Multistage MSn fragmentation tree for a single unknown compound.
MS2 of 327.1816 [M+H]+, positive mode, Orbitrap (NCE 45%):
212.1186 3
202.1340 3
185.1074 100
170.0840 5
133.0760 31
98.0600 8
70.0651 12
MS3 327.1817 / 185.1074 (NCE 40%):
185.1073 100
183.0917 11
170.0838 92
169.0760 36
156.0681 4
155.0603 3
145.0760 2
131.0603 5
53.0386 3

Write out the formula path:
C18H23N4O2+, minus C6H10N2O2 gives C12H13N2+
FORMULA: C18H22N4O2
NAME: (6R)-6-[2-(1-methyl-1H-1,3-benzodiazol-2-yl)pyrrolidine-1-carbonyl]piperidin-2-one
SMILES: Cn1c(C2CCCN2C(=O)C2CCCC(=O)N2)nc2ccccc21
